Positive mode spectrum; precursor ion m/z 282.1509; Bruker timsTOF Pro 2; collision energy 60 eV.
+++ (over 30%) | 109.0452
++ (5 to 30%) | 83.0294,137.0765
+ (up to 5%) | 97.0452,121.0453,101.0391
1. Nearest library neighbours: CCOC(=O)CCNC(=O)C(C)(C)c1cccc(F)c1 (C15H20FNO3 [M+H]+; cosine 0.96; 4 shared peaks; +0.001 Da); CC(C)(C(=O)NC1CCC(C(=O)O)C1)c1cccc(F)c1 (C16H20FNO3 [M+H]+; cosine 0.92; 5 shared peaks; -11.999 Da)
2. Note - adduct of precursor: [M+H]+
3. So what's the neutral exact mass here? 281.1427
4. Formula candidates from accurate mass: C15H20FNO3 (+3.2 ppm), C13H17F2N5 (-5.6 ppm), C9H21FN5O2P (+6.9 ppm), C18H19NO2 (+7.3 ppm); 17 CHNOPSFCl formulas within 10 ppm
5. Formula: C15H20FNO3
6. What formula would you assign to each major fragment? 137.0765 C9H10F+, 109.0452 C7H6F+
7. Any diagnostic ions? 109.0452 = fluorobenzyl
8. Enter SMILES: COC(=O)CC(C)NC(=O)C(C)(C)c1ccc(F)cc1
